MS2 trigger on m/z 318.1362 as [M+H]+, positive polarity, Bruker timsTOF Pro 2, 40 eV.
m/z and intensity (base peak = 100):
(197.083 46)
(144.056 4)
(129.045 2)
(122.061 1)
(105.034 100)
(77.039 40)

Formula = C18H15N5O
Groups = amide, benzene ring, pyrimidine
Smiles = CC(NC(=O)c1ccccc1)c1nc2c3ccccc3ncn2n1
